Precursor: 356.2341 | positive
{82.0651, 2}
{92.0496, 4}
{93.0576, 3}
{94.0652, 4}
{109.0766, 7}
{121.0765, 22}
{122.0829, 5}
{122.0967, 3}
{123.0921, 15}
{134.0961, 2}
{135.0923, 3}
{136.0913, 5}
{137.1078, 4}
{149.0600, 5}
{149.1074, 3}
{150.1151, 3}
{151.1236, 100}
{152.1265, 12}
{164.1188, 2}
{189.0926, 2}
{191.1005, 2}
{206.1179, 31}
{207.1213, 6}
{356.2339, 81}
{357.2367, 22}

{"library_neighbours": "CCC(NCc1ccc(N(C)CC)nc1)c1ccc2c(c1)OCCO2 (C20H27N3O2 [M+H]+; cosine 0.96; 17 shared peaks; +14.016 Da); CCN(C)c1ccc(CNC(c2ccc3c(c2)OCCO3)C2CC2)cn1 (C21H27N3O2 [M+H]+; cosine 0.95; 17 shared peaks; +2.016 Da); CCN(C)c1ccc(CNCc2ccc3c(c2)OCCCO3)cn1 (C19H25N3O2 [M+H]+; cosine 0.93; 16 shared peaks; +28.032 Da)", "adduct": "[M+H]+", "candidate_formulas": "C14H29N9S (+0.5 ppm), C21H29N3O2 (+2.4 ppm), C11H27F2N9O2 (+3.5 ppm), C16H27F2N7 (-7.8 ppm), C14H34FN5S2 (+8.0 ppm); 31 CHNOPSFCl formulas within 10 ppm", "formula": "C21H29N3O2", "precursor_ion": "C21H30N3O2+", "smiles": "CCN(C)c1ccc(CNC(c2ccc3c(c2)OCCO3)C(C)C)cn1", "instrument": "Bruker timsTOF Pro 2", "collision_energy": "20/40/60 eV combined", "ccs": "183.5"}
